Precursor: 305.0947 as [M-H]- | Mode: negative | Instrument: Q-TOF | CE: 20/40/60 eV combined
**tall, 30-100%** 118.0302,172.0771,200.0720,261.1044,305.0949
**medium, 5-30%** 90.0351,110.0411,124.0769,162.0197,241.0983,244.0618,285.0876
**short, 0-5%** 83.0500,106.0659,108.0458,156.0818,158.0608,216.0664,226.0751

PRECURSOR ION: C15H14FN2O4-
FRAGMENTS: 261.1044 C14H14FN2O2-; 118.0302 C7H4NO-; 110.0411 C6H5FN-
NEUTRAL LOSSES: CO2 (carbon dioxide) to 261.1044
FORMULA: C15H15FN2O4
GROUPS: carboxylic acid; amide; benzene ring; aryl fluoride
NAME: 3-[2-(3,5-dimethyl-1,2-oxazol-4-yl)propanamido]-4-fluorobenzoic acid
SMILES: Cc1noc(C)c1C(C)C(=O)Nc1cc(C(=O)O)ccc1F
